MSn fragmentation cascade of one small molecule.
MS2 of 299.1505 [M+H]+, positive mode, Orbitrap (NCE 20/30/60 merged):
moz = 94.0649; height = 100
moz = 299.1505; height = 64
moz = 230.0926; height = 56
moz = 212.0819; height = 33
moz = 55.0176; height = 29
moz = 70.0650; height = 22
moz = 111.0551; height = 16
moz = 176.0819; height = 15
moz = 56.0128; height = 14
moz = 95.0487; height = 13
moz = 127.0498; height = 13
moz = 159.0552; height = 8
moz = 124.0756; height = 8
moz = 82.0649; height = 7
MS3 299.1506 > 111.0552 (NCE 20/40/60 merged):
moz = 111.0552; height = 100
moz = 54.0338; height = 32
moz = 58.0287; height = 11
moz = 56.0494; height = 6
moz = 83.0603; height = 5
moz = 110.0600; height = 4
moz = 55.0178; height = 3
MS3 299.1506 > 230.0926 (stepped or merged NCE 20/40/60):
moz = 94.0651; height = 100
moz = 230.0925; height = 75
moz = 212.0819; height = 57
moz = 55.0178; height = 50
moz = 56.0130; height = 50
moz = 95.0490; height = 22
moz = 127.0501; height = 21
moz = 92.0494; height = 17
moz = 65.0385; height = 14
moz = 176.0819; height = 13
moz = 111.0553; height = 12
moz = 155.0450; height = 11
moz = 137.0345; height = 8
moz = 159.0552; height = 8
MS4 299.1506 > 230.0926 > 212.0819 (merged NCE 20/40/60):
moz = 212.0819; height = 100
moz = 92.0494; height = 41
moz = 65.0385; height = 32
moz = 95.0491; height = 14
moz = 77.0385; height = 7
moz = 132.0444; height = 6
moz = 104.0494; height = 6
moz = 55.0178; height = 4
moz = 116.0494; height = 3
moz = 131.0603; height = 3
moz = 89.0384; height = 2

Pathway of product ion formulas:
C16H19N4O2+ -(C11H12N2O)-> C5H7N2O+
C16H19N4O2+ -(C4H7N)-> C12H12N3O2+ -(H2O)-> C12H10N3O+
Q: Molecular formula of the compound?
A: C16H18N4O2
Q: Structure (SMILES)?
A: O=C(Cc1noc(C2CC23CCNC3)n1)Nc1ccccc1
Q: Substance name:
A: 2-(5-{5-azaspiro[2.4]heptan-1-yl}-1,2,4-oxadiazol-3-yl)-N-phenylacetamide
